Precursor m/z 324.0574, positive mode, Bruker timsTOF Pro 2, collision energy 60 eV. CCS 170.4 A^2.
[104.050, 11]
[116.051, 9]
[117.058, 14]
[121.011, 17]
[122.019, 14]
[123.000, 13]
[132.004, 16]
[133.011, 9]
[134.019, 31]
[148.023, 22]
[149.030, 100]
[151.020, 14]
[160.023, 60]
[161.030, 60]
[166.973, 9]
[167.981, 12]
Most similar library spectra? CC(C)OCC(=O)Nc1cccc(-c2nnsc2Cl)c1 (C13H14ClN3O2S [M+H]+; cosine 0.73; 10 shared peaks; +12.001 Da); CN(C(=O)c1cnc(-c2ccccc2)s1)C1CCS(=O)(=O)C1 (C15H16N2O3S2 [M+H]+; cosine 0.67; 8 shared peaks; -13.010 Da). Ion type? [M+H]+. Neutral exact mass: 323.0495. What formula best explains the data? C14H14ClN3O2S. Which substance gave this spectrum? N-[3-(5-chloro-1,2,3-thiadiazol-4-yl)phenyl]-2-(cyclopropylmethoxy)acetamide. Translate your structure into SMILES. O=C(COCC1CC1)Nc1cccc(-c2nnsc2Cl)c1.
